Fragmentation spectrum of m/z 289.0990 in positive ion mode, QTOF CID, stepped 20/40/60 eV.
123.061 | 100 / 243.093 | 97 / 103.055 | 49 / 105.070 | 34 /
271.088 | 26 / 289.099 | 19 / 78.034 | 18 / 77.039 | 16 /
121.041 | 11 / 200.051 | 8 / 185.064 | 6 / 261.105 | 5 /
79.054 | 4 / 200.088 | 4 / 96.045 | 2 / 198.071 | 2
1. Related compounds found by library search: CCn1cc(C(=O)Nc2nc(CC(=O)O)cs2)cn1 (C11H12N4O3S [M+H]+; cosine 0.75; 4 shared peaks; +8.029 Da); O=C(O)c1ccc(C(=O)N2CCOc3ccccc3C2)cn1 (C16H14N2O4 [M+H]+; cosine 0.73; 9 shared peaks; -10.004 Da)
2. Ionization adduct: [M+H]+
3. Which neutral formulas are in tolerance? C9H19Cl2FN4O (-0.9 ppm), C15H13FN2O3 (+2.4 ppm), C11H12N8S (+4.0 ppm), C8H16N8S2 (-7.7 ppm), C13H13ClN6 (+9.4 ppm); 46 CHNOPSFCl formulas within 10 ppm
4. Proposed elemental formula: C15H13FN2O3
5. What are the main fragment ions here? 271.088 C15H12FN2O2+, 243.093 C14H12FN2O+, 123.061 C8H8F+, 105.070 C8H9+, 103.055 C8H7+
6. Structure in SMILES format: CC(NC(=O)c1ccnc(C(=O)O)c1)c1ccc(F)cc1
